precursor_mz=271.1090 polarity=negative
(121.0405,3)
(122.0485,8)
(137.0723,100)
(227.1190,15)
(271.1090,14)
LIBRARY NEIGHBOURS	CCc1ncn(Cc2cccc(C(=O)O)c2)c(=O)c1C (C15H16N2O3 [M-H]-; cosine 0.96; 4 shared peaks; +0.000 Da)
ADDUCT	[M-H]-
CANDIDATE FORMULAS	C15H16N2O3 (+0.7 ppm), C13H18F2N2S (+1.5 ppm), C8H16N8OS (-1.8 ppm), C9H17N6O2P (+4.5 ppm), C13H15F3N2O (+9.7 ppm); 28 CHNOPSFCl formulas within 10 ppm
FORMULA	C15H16N2O3
NEUTRAL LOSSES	CO2 (carbon dioxide) to 227.1190
SMILES	CC(C)c1cc(=O)n(Cc2ccc(C(=O)O)cc2)cn1
INSTRUMENT	Bruker timsTOF Pro 2
COLLISION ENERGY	stepped 20/40/60 eV
CCS	177.2
